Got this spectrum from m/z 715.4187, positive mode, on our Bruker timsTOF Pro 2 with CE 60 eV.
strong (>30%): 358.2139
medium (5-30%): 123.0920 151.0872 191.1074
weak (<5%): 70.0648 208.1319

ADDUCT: [2M+H]+
FORMULA: C20H27N3O3
FRAGMENTS: 358.2139 C20H28N3O3+, 151.0872 C8H11N2O+, 123.0920 C7H11N2+
SMILES: COc1ccc(C2CCCN2C(=O)Cc2c(C)nn(C)c2C)cc1OC
